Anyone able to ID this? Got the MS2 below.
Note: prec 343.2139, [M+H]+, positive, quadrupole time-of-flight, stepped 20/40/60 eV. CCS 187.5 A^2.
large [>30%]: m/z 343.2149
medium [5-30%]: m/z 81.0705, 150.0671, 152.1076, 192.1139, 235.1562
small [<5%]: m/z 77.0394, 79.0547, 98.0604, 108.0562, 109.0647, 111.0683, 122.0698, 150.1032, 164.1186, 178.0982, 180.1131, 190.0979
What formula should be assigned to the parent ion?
C19H27N4O2+
Loss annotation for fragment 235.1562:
C7H8O
Determine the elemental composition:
C19H26N4O2
Can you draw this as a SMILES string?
O=C(C1CC1C1CC1)N1CCOC(c2ccnc(N3CCCC3)n2)C1
